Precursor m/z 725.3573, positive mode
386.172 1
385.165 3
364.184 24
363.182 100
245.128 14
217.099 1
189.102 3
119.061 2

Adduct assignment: [2M+H]+
Formula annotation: C21H22N4O2
Give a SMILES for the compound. Cc1cc(NC(=O)CCn2cnc3ccccc32)ccc1N1CCCC1=O
Instrument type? Bruker timsTOF Pro 2
Collision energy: 60 eV
Collision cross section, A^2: 250.3
